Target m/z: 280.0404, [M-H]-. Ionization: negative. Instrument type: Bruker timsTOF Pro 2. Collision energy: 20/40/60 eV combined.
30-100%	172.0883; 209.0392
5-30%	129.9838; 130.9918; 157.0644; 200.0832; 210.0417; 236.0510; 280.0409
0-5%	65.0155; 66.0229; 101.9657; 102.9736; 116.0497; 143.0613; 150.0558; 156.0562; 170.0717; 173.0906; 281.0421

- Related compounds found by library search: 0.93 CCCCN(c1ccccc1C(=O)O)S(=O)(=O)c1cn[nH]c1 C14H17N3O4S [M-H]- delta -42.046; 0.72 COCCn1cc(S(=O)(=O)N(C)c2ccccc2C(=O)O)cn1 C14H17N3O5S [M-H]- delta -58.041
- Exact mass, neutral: 281.0470
- Identify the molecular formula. C11H11N3O4S
- In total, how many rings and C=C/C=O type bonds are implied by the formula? 8
- Suggested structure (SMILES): c1cccc(N(C)S(=O)(=O)c2cn[nH]c2)c1C(=O)O
